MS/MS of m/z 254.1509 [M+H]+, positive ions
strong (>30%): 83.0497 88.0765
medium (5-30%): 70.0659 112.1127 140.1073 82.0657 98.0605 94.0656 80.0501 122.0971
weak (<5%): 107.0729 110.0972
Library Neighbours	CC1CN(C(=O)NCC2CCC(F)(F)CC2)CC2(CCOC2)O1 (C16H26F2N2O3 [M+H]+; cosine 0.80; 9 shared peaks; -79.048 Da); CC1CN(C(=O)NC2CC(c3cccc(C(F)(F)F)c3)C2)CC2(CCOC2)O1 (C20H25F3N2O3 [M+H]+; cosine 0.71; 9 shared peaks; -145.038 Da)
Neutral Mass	253.1426
Formula	C12H19N3O3
Fragments	88.0765 C4H10NO+, 83.0497 C5H7O+, 70.0659 C4H8N+
Smiles	CC1CN(C(=O)NCCC#N)CC2(CCOC2)O1
Instrument	Bruker timsTOF Pro 2
Collision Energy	40 eV
